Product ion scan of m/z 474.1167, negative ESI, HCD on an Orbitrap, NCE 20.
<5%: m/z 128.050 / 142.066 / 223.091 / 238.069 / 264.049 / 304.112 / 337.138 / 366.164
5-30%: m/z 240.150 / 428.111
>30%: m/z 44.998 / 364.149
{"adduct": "[M+HCOO]-", "candidate_formulas": "C21H23N3O3S2 (+1.0 ppm), C15H21Cl2N9O2 (-2.4 ppm), C24H14F3N5 (-3.8 ppm), C16H25ClFNO9 (-3.9 ppm), C12H21ClF5N5O4 (-4.0 ppm); 110 CHNOPSFCl formulas within 5 ppm", "formula": "C21H23N3O3S2", "fragments": "428.111 C21H22N3O3S2-; 364.149 C21H22N3OS-; 240.150 C15H18N3-", "name": "1-[4-(4-METHYL-1,1-DIOXIDO-5-PHENYL-3-ISOTHIAZOLYL)-1,4-DIAZEPAN-1-YL]-2-(2-THIENYL)ETHANONE", "smiles": "CC1=C(c2ccccc2)S(=O)(=O)N=C1N1CCCN(C(=O)Cc2cccs2)CC1"}
